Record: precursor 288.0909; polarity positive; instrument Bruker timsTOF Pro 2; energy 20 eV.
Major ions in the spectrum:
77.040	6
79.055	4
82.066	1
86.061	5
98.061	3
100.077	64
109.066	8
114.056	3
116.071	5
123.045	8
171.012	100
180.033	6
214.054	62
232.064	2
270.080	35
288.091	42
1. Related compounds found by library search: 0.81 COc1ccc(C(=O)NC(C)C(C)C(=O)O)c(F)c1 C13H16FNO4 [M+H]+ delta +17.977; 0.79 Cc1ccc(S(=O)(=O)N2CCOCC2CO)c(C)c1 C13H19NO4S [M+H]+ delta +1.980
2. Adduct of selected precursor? [M+H]+
3. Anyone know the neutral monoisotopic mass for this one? 287.0827
4. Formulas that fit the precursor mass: C12H17NO5S (+3.1 ppm), C8H17NO10 (-5.7 ppm), C10H11F6N3 (-7.3 ppm); 33 CHNOPSFCl formulas within 10 ppm
5. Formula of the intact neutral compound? C12H17NO5S
6. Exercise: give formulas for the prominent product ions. 214.054 C9H12NO3S+, 171.012 C7H7O3S+, 100.077 C5H10NO+
7. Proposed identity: [(3R)-4-(2-methoxybenzenesulfonyl)morpholin-3-yl]methanol
8. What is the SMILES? C1(CO)COCCN1S(=O)(=O)c1ccccc1OC
